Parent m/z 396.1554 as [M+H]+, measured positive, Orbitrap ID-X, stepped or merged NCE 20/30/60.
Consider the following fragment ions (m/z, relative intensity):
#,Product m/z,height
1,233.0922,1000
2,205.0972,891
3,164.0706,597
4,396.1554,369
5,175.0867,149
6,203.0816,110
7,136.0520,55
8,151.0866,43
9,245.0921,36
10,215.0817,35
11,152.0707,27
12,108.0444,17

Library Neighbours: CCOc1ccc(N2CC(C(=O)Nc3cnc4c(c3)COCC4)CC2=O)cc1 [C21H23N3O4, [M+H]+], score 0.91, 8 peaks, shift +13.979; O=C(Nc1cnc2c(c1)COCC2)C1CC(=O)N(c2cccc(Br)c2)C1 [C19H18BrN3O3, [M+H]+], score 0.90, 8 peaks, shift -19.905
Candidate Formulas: C21H21N3O5 (0.0 ppm), C19H23F2N3O2S (+0.6 ppm), C14H23F6N3OS (+3.8 ppm); 61 CHNOPSFCl formulas within 5 ppm
Formula: C21H21N3O5
Fragments: 233.0922 C12H13N2O3+, 205.0972 C11H13N2O2+, 164.0706 C9H10NO2+
Groups: amide; lactam; benzene ring; pyridine
Smiles: O=C(Nc1cnc2c(c1)COCC2)C1CC(=O)N(c2ccc3c(c2)OCCO3)C1
